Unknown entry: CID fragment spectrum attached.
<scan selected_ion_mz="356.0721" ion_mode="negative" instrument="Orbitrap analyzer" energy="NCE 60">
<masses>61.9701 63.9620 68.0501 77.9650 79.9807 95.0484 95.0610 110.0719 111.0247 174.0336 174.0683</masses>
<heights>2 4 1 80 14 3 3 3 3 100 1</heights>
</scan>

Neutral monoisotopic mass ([M-H]-): 356.0721 + 1.0073 = 357.0794 Da
formula_candidates=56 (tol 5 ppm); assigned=C14H16FN3O5S; error=-0.3 ppm; rdbe=8
Observed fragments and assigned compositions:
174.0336 C5H8N3O2S-, loss of C9H7FO3
111.0247 C6H4FO-, loss of C8H11N3O4S
95.0610 C5H7N2-, loss of C9H8FNO5S
79.9807 H2NO2S-, loss of C14H13FN2O3
77.9650 NO2S-, loss of C14H15FN2O3
63.9620 O2S-, loss of C14H15FN3O3
Taken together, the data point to Cc1cnn(C)c1S(=O)(=O)NCC(Oc1ccc(F)cc1)C(=O)O (C14H16FN3O5S).
